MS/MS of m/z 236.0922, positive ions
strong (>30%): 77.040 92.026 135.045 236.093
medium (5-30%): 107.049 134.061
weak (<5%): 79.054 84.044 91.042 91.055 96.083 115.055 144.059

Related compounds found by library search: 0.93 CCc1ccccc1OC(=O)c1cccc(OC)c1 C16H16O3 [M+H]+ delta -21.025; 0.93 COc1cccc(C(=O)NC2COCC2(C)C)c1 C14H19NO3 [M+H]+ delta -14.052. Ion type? [M+H-H2O]+. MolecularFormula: C12H15NO5. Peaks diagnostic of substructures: 135.045 = methylenedioxybenzyl or methoxybenzoyl; 77.040 = phenyl. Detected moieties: carboxylic acid, amide, alcohol, methoxy, benzene ring. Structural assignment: COc1cccc(C(=O)NCC(C)(O)C(=O)O)c1. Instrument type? Bruker timsTOF Pro 2. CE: stepped 20/40/60 eV. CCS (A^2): 152.5.
